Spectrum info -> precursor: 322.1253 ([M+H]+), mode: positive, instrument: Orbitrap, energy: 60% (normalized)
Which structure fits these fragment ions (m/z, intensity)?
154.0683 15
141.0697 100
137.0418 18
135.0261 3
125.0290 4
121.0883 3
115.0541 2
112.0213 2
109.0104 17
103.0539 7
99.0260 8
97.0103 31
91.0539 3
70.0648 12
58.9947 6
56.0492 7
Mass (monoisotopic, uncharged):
321.1187
What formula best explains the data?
C20H19NOS
Product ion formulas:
154.0683 C8H12NS+; 141.0697 C11H9+; 137.0418 C8H9S+; 125.0290 C6H7NS+; 109.0104 C6H5S+; 97.0103 C5H5S+; 70.0648 C4H8N+; 56.0492 C3H6N+
Tentative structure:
C(=O)(Cc1cccc2ccccc12)NCC1(c2ccsc2)CC1
